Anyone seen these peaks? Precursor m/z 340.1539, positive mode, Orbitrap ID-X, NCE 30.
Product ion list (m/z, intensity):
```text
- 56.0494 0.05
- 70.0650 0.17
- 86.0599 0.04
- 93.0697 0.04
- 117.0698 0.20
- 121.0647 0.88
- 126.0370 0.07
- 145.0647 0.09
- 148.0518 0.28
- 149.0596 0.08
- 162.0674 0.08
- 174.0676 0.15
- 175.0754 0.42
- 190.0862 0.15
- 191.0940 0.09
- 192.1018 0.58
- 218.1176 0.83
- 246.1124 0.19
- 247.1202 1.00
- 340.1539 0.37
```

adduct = [M+H]+
formula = C20H21NO4
smiles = CC(Oc1ccccc1)C(=O)N1CCC(c2ccc3c(c2)OCO3)C1
